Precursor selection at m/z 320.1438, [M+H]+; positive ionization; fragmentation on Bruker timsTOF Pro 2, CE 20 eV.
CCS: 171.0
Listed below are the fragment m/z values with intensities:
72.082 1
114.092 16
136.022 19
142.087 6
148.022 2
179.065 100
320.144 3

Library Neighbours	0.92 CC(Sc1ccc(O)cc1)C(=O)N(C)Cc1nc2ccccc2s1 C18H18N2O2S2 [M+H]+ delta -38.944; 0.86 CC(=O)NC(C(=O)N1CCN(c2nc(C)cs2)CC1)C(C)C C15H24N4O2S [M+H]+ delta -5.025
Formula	C16H21N3O2S
Fragments	179.065 C9H11N2S+; 142.087 C7H12NO2+; 136.022 C7H6NS+; 114.092 C6H12NO+
Rdbe	8
Groups	amide; benzene ring; thiazole
Smiles	O=C(C(NC(C)=O)C(C)C)N(C)Cc1nc2ccccc2s1
